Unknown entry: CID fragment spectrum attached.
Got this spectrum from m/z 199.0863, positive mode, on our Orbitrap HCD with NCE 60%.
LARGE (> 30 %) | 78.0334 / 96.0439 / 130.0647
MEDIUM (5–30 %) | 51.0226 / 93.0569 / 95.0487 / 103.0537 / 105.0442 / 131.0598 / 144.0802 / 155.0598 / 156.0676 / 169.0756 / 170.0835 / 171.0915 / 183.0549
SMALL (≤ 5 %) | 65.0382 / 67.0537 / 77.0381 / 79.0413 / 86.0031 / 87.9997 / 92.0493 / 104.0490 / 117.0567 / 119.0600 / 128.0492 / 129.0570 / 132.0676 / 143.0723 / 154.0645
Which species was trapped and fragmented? [M+H-H2O]+. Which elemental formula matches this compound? C12H12N2O2. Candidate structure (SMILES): Cc1cc(C(=O)O)c(C)n1-c1ccccn1.
